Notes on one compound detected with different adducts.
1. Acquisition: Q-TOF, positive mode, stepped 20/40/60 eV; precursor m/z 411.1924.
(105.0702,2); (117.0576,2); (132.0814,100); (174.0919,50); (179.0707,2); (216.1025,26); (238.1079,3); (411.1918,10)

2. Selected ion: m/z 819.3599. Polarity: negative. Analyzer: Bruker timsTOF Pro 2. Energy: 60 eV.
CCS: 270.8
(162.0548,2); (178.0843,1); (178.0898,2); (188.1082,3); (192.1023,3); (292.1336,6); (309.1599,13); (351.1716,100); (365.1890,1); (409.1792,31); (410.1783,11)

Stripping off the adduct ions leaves 410.1851 from 411.1924 as [M+H]+; 410.1836 from 819.3599 as [2M-H]-.
{"formula": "C23H26N2O5", "fragments": "from the [2M-H]- precursor, 351.1716 C21H23N2O3-, 309.1599 C19H21N2O2-, 292.1336 C19H18NO2-, 188.1082 C12H14NO-", "smiles": "CC(=O)N1CCc2ccccc2C1CC(=O)NCCc1ccc(OCC(=O)O)cc1"}
